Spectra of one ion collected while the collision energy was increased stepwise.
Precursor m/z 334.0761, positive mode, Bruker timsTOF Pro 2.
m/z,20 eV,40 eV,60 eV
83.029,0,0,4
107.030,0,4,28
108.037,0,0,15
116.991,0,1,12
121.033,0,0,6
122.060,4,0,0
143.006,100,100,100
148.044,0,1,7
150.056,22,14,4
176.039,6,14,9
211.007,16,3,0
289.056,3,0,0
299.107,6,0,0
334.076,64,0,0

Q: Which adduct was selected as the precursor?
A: [M+H]+
Q: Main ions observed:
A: 211.007 C9H5ClFN2O+; 143.006 C7H5ClF+; 108.037 C7H5F+; 107.030 C7H4F+
Q: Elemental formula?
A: C16H13ClFN3O2
Q: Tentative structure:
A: Fc1c(Cl)cccc1Cc1noc(-c2noc3c2CCCC3)n1
Q: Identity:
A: 3-{3-[(3-chloro-2-fluorophenyl)methyl]-1,2,4-oxadiazol-5-yl}-4,5,6,7-tetrahydro-1,2-benzoxazole
